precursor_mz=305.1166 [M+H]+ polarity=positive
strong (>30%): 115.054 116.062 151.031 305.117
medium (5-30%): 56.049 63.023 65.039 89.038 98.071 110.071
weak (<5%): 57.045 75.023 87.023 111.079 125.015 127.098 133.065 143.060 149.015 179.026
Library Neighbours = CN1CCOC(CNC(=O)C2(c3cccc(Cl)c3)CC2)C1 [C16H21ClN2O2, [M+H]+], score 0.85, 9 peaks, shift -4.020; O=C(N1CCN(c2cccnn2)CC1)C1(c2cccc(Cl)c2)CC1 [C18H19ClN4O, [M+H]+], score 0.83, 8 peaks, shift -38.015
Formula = C15H17ClN4O
Precursor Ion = C15H18ClN4O+
Fragments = 151.031 C9H8Cl+, 116.062 C9H8+, 115.054 C9H7+, 110.071 C5H8N3+, 98.071 C4H8N3+, 89.038 C7H5+, 56.049 C3H6N+
Rdbe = 9
Groups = amide, benzene ring, aryl chloride
Smiles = Cc1nnc(CNC(=O)C2(c3ccc(Cl)cc3)CC2)n1C
Instrument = Orbitrap ID-X, MSn scans merged into one pseudo-MS2
Collision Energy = NCE 20/30/40/45/60 merged
